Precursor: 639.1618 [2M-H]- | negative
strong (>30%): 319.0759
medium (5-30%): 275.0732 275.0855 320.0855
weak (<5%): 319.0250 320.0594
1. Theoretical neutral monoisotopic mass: 320.0831
2. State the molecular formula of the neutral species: C15H16N2O4S
3. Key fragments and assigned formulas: 319.0759 C15H15N2O4S-
4. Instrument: Bruker timsTOF Pro 2
5. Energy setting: 20 eV
